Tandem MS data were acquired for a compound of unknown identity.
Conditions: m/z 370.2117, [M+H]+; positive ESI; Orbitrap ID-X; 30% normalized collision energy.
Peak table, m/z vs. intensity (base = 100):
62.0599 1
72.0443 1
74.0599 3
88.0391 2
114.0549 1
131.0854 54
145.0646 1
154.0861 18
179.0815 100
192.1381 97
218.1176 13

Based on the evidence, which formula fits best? C21H27N3O3. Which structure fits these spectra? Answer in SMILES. C1CCCc2onc(CNC(=O)N3CCOC(CCc4ccccc4)C3)c21.
